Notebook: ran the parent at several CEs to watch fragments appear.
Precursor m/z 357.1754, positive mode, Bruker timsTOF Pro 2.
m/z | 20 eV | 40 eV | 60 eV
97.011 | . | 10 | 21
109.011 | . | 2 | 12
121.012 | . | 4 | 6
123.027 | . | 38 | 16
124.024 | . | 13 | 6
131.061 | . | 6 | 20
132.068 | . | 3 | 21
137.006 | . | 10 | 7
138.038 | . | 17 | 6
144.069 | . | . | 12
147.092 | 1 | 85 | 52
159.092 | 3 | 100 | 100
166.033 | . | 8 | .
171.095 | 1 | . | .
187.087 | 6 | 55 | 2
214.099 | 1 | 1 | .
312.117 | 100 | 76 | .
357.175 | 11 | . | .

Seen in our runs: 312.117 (C17H18N3OS+) tops the low-energy scan, 159.092 (C10H11N2+) tops the high-energy scan.
1. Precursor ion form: [M+H]+
2. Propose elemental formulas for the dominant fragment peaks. 312.117 C17H18N3OS+, 187.087 C11H11N2O+, 159.092 C10H11N2+, 147.092 C9H11N2+, 144.069 C9H8N2+, 138.038 C7H8NS+, 137.006 C7H5OS+, 132.068 C8H8N2+
3. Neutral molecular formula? C19H24N4OS
4. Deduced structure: CCc1nc2ccccc2n1CC(=O)NCC(c1cccs1)N(C)C
